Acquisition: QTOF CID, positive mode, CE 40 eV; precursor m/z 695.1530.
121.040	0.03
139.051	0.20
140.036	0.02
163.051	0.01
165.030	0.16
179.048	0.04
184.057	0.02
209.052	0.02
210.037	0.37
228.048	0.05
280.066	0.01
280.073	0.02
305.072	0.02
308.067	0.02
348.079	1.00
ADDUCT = [2M+H]+
NEUTRAL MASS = 347.0718
FORMULA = C16H11F2N3O4
SMILES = O=C(Nc1cc(-c2ccc(OC(F)F)cc2)no1)c1cc[nH]c(=O)c1
